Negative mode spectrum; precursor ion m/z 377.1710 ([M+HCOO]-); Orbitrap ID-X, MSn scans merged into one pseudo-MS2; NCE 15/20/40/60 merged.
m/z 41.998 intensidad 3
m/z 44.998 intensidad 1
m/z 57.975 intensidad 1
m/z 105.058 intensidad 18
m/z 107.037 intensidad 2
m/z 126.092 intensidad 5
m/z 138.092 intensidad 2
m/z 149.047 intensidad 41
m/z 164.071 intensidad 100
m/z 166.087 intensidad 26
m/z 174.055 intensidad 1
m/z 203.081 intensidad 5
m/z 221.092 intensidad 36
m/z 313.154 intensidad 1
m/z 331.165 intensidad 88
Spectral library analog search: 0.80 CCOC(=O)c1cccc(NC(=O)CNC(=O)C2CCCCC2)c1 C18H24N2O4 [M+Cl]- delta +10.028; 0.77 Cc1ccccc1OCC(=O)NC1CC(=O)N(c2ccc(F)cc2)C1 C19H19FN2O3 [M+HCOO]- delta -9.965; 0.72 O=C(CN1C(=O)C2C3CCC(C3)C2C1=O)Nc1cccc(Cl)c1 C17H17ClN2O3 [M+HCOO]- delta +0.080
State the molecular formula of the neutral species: C18H24N2O4
RDBE: 8
Top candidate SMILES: COC(=O)c1ccc(NC(=O)CNC(=O)C2CCCCC2)c(C)c1
